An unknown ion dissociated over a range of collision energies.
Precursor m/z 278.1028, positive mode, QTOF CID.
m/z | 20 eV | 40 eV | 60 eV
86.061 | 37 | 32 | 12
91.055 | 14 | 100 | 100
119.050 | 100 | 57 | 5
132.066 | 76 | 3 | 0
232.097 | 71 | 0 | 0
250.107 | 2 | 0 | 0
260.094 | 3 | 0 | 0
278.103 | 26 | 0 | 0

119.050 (C8H7O+) rules the low-energy spectrum, and 91.055 (C7H7+) rules the high-energy one.
- Which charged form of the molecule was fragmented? [M+H]+
- What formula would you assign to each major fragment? 232.097 C13H14NO3+; 132.066 C5H10NO3+; 119.050 C8H7O+; 91.055 C7H7+; 86.061 C4H8NO+
- Give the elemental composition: C14H15NO5
- Give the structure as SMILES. O=C(O)C1COCCN1C(=O)C1Cc2ccccc2O1
